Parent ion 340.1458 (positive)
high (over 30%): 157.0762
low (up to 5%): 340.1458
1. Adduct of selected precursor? [M+H]+
2. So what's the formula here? C19H18FN3O2
3. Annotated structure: COc1cccc(C(=O)N(C)Cc2ccn(-c3ccccc3)n2)c1F
4. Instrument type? Orbitrap ID-X
5. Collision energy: NCE 15
